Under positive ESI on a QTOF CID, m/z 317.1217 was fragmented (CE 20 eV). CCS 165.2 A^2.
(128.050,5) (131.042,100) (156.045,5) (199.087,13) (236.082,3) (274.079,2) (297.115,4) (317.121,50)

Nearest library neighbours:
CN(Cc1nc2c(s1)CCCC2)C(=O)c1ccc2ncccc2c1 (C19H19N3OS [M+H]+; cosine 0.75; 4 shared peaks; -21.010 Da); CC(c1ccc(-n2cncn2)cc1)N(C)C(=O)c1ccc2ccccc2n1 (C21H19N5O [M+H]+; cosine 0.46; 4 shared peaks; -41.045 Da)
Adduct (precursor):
[M+H]+
Which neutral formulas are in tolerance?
C16H14F2N4O (+2.7 ppm), C12H19F3O6 (+3.3 ppm), C11H23ClFN2O3P (+8.0 ppm), C9H20N2O10 (+8.3 ppm); 52 CHNOPSFCl formulas within 10 ppm
Formula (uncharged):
C16H14F2N4O
Q: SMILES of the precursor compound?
CN(Cc1nccn1C(F)F)C(=O)c1ccc2ccccc2n1
